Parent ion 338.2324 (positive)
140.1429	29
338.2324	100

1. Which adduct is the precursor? [M+H]+
2. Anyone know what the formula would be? C19H31NO4
3. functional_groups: methoxy; tertiary amine; benzene ring; piperidine
4. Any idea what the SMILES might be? COc1cccc(OC)c1OCCOCCN1CC(C)CC(C)C1
5. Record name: 1-[2-[2-(2,6-dimethoxyphenoxy)ethoxy]ethyl]-3,5-dimethylpiperidine
6. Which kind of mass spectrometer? Orbitrap ID-X
7. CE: NCE 20%
